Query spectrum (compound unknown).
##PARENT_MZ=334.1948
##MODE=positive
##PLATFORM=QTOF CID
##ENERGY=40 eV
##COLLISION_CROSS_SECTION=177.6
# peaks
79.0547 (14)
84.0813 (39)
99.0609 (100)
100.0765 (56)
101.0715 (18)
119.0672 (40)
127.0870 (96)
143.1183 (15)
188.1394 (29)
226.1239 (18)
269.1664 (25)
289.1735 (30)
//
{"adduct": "[M+H]+", "formula": "C15H25F2N3O3", "smiles": "CN(CC(N)=O)CC1CN(C(=O)C2CCCC(F)(F)C2)CCO1"}
